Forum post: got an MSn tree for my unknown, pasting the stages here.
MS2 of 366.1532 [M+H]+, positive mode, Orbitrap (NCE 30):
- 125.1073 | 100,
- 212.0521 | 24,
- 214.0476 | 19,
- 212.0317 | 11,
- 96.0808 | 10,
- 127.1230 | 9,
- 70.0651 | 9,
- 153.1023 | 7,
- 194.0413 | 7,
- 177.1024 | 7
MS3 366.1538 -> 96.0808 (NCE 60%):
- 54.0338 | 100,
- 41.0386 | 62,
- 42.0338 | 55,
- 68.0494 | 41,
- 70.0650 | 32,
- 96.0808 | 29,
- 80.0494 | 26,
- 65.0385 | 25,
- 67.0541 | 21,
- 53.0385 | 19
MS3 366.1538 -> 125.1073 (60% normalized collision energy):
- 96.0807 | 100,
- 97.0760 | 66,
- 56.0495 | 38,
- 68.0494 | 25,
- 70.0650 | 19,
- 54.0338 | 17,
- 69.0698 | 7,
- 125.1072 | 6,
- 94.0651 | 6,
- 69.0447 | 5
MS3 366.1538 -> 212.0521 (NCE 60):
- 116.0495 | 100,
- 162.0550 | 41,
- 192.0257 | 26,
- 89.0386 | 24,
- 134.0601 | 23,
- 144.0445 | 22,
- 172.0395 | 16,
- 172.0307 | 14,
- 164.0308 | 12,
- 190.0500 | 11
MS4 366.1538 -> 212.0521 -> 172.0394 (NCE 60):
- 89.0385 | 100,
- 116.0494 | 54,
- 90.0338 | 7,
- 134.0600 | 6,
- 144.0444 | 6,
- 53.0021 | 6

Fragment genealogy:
C17H19F3N5O+ -(C11H9F3N4O)-> C6H10N+
C17H19F3N5O+ -(C10H6F3N3O)-> C7H13N2+
1. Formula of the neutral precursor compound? C17H18F3N5O
2. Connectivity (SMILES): C1CN2CCCC2CN1C(=O)c1cn(-c2ccccc2C(F)(F)F)nn1
